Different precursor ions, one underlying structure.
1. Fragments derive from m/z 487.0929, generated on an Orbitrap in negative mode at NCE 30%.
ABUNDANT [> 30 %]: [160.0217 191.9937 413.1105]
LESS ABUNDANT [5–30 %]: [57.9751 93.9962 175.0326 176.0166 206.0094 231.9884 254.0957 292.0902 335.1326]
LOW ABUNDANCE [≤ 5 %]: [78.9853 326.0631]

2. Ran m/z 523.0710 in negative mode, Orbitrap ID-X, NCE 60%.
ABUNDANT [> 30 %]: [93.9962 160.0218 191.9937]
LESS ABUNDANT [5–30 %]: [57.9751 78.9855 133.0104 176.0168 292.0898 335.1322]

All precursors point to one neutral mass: 488.1002 from 487.0929 as [M-H]-; 488.1016 from 523.0710 as [M+Cl]-.
- From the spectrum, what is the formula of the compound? C22H24N4O3S3
- Top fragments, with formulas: from the [M+Cl]- precursor, 93.9962 CH4NO2S-; 78.9855 CH3O2S-; 57.9751 CNS-
- Deduced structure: CS(=O)(=O)N1CCN(c2ccccc2NC(=O)CSc2nc(-c3ccccc3)cs2)CC1
- Name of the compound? N-{2-[4-(methylsulfonyl)-1-piperazinyl]phenyl}-2-[(4-phenyl-1,3-thiazol-2-yl)sulfanyl]acetamide
